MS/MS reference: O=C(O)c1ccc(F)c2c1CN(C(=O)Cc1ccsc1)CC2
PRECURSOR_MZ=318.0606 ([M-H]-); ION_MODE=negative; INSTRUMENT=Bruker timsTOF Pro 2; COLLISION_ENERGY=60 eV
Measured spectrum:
s, over 30%: 122.991	94.996
m, 5 to 30%: 95.030	121.044	146.041	134.041	101.040	148.057	133.045	97.012	68.980	123.059
Collision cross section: 169.8
